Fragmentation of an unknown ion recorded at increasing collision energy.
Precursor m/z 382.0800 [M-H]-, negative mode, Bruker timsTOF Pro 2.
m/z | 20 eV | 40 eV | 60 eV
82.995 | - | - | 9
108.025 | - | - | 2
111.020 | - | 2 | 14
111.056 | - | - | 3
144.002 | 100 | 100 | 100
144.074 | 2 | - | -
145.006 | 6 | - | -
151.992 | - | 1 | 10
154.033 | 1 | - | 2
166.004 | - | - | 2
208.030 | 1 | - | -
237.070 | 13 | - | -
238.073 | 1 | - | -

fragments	237.070 C11H13N2O2S-; 144.002 C6H4ClFN-
formula	C17H19ClFN3O2S
smiles	CCN(CC(=O)NCc1cccs1)CC(=O)Nc1cc(Cl)ccc1F
